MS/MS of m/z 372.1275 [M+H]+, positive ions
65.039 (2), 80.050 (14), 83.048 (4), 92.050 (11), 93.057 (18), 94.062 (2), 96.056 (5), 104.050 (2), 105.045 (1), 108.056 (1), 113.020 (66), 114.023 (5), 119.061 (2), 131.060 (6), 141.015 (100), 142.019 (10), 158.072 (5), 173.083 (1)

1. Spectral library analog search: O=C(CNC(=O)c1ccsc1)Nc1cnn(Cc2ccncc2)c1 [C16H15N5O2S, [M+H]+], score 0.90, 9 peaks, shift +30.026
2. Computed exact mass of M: 371.1194
3. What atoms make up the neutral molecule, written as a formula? C18H15F2N5O2
4. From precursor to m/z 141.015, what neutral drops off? C11H13N5O
5. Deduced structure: c1c(F)cc(F)cc1C(=O)NCC(=O)Nc1cnn(Cc2ccncc2)c1
6. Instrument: Bruker timsTOF Pro 2
7. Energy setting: 60 eV
8. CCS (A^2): 199.3
